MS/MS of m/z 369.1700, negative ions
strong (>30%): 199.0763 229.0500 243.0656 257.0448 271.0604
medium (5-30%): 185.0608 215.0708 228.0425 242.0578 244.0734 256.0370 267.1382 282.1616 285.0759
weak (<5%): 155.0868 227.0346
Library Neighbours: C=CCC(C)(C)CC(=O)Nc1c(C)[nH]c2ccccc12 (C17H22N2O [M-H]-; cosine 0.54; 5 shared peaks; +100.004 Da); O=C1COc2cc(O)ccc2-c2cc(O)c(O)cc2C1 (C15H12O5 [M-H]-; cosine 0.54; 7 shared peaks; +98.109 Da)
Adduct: [M-H]-
Candidate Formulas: C22H26O5 (-2.0 ppm), C18H22F4N4 (-2.1 ppm), C14H28ClFN4O4 (-2.8 ppm), C15H32ClN2O4P (-4.2 ppm); 33 CHNOPSFCl formulas within 5 ppm
Formula: C22H26O5
Rdbe: 10
Groups: ketone, phenol, methoxy, benzene ring, prenyl
Smiles: COC1=C(C)C(=O)c2c(cc(O)c3c2OC(C)C3(C)CCC=C(C)C)C1=O
Name: Furaquinocin C
Instrument: Orbitrap ID-X
Collision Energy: NCE 60
